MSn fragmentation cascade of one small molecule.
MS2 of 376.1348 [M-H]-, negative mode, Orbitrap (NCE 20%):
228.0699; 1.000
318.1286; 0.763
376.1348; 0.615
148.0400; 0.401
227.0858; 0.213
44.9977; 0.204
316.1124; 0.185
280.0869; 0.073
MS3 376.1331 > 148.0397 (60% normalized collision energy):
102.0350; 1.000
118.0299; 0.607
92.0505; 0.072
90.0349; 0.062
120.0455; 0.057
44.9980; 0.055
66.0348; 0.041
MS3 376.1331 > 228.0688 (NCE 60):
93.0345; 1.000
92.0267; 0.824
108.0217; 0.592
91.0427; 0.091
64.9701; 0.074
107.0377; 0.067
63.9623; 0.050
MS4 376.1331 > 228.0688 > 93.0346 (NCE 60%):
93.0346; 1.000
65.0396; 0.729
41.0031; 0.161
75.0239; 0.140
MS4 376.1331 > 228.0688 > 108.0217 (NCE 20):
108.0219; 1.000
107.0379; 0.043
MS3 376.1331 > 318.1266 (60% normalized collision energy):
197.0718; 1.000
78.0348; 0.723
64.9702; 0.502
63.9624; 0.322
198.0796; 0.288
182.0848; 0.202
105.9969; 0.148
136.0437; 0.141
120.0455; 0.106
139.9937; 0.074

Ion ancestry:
C18H22N3O4S- -(C10H16N2O2S)-> C8H6NO2-
C18H22N3O4S- -(C8H8N2O)-> C10H14NO3S- -(C4H9NO2S)-> C6H5O-
C18H22N3O4S- -(C2H2O2)-> C16H20N3O2S-
FORMULA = C18H23N3O4S
SMILES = CCC(C)NS(=O)(=O)c1ccc(OCC(=O)NCc2ccncc2)cc1
